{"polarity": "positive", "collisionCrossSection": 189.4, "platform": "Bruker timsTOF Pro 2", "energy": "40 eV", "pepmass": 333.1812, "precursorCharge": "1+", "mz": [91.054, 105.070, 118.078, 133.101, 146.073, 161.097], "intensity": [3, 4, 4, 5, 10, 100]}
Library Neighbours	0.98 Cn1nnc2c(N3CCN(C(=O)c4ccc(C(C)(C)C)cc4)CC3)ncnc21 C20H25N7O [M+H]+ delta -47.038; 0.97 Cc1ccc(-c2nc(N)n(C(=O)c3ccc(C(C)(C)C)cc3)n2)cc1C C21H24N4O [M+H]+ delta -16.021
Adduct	[M+H-H2O]+
Formula	C18H26N2O5
Rdbe	7
Smiles	CC(NC(=O)c1ccc(C(C)(C)C)cc1)C(=O)NC(C(=O)O)C(C)O
